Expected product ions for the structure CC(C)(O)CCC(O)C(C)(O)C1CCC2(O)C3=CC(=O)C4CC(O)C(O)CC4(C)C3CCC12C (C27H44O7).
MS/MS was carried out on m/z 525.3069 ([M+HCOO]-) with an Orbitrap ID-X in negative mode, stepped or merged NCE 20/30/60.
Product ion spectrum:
m/z 479.300 I 100
m/z 159.102 I 81
m/z 83.050 I 55
m/z 44.998 I 52
m/z 525.306 I 47
m/z 319.190 I 26
m/z 85.029 I 12
